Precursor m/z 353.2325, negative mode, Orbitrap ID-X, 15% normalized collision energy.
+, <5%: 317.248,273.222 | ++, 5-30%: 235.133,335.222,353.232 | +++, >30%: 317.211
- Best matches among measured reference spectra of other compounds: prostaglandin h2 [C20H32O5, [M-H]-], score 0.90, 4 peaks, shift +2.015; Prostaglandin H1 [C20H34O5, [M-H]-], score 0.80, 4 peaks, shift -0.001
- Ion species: [M-H]-
- Formula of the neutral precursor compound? C20H34O5
- Give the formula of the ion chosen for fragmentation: C20H33O5-
- Product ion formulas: 335.222 C20H31O4-; 317.211 C20H29O3-; 235.133 C14H19O3-
- Propose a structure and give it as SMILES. CCCCCC(O)C=CC1C(O)CC(=O)C1CCCCCCC(=O)O
- So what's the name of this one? alprostadil
- Name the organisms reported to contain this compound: Larix sibirica, Homo sapiens
